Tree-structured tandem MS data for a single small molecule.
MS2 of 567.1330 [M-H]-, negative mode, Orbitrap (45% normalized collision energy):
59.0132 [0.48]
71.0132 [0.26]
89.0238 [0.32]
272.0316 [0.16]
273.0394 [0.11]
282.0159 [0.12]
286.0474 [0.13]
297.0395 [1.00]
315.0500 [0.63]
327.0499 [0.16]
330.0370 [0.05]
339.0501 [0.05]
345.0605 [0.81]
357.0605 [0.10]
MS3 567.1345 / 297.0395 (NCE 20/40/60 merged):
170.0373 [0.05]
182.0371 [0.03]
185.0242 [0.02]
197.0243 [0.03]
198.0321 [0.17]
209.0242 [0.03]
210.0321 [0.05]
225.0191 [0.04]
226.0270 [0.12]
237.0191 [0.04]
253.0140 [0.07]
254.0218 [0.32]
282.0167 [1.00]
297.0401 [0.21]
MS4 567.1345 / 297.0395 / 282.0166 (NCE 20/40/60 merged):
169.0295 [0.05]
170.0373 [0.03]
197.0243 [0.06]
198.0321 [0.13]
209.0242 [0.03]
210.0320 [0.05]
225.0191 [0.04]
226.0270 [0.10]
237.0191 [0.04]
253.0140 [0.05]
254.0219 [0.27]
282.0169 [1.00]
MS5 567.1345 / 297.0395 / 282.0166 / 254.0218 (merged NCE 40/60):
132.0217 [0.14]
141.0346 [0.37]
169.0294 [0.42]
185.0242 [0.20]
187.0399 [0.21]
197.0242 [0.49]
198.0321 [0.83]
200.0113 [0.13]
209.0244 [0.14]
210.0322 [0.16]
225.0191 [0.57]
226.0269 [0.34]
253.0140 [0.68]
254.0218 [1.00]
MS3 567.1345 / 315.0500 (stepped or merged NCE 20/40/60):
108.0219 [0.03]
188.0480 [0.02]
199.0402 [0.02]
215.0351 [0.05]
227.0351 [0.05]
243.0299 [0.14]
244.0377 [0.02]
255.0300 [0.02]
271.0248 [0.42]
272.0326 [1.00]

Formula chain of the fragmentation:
C25H27O15-, minus C9H18O9 gives C16H9O6-, minus CH3 gives C15H6O6-, minus CO gives C14H6O5-
C25H27O15-, minus C9H16O8 gives C16H11O7-
{"formula": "C25H28O15", "class": "Organoheterocyclic compounds / Benzopyrans", "np_class": "Shikimates and Phenylpropanoids; Xanthones", "smiles": "COc1cc2c(=O)c3c(O)c(C4OC(CO)C(O)C(O)C4OC4OCC(O)(CO)C4O)c(O)cc3oc2cc1O", "name": "Polygalaxanthone XI"}
